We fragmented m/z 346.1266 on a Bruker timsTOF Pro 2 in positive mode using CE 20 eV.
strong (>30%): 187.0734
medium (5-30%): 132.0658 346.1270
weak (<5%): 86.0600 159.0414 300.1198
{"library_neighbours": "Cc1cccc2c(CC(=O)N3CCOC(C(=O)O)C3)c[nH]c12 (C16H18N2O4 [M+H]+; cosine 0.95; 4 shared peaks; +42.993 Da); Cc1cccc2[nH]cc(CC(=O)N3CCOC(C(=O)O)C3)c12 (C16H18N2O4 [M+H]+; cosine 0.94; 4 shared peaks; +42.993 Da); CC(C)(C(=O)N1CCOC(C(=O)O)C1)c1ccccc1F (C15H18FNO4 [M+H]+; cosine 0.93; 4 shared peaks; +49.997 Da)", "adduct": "[M+H]+", "candidate_formulas": "C11H24FN3O4S2 (+0.3 ppm), C9H18F3N7O2S (-0.4 ppm), C16H18F3NO4 (+1.5 ppm), C13H23Cl2F2N3O (+2.0 ppm), C12H17F2N7OS (+2.9 ppm); 67 CHNOPSFCl formulas within 10 ppm", "formula": "C16H18F3NO4", "fragments": "187.0734 C10H10F3+, 132.0658 C5H10NO3+, 86.0600 C4H8NO+", "groups": "carboxylic acid; amide; benzene ring; morpholine; trifluoromethyl", "smiles": "CC(C)(C(=O)N1CCOC(C(=O)O)C1)c1cccc(C(F)(F)F)c1"}
